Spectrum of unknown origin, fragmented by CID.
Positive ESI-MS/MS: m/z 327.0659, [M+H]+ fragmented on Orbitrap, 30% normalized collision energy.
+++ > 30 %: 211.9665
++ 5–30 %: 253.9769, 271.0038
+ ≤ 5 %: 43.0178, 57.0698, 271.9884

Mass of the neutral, [M+H]+ basis: 327.0659 - 1.0073 = 326.0586 Da
Taking C15H16Cl2N2O2 from the 50 candidates at 5 ppm (-0.8 ppm error, RDBE 8).
With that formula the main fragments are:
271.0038 C11H9Cl2N2O2+, loss of butene (C4H8)
253.9769 C11H6Cl2NO2+, loss of C4H11N
211.9665 C9H4Cl2NO+, loss of C6H13NO
57.0698 C4H9+, loss of C11H8Cl2N2O2; butyl cation
Which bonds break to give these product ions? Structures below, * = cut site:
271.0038 *NC(=O)c1c(-c2c(Cl)cccc2Cl)noc1C
253.9769 *C(=O)c1c(-c2c(Cl)cccc2Cl)noc1C
211.9665 *c1onc(-c2c(Cl)cccc2Cl)c1*
57.0698 *C(C)(C)C
Taken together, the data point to c1(Cl)cccc(Cl)c1-c1noc(C)c1C(=O)NC(C)(C)C (C15H16Cl2N2O2).
